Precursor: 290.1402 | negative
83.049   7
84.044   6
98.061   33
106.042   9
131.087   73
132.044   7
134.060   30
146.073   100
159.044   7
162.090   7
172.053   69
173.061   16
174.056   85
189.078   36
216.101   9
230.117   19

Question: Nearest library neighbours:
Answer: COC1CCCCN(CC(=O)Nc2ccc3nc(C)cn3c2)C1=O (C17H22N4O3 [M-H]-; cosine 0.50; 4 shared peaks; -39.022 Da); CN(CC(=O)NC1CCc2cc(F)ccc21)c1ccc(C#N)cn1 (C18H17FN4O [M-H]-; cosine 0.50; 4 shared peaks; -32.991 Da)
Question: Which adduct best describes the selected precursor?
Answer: [M-H]-
Question: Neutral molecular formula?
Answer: C16H21NO4
Question: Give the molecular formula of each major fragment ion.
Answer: 189.078 C11H11NO2-; 172.053 C11H8O2-; 146.073 C10H10O-; 131.087 C10H11-; 98.061 C5H8NO-
Question: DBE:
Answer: 7
Question: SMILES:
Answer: COc1cc(C2(C(=O)N(C)C(C)C(=O)O)CC2)ccc1C
Question: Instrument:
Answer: Bruker timsTOF Pro 2
Question: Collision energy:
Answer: 40 eV
Question: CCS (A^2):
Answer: 172.3
